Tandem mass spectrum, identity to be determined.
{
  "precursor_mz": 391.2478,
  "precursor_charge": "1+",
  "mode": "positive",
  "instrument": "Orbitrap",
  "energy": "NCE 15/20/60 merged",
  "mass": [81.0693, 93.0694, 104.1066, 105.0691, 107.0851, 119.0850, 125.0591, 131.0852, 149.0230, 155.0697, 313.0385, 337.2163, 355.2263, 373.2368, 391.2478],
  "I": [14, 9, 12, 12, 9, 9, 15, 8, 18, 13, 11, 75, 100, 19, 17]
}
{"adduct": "[M+H]+", "neutral_losses": "H2O (water) to 373.2368, H4O2 (two waters) to 355.2263", "formula": "C23H34O5", "rdbe": "7", "class": "Steroids and steroid derivatives", "groups": "lactone; alcohol; steroid-type tetracycle", "name": "Periplogenin", "smiles": "CC12CCC(O)CC1(O)CCC1C2CCC2(C)C(C3=CC(=O)OC3)CCC12O", "reported_from": "Periploca sepium, Vincetoxicum shaanxiense, among others"}
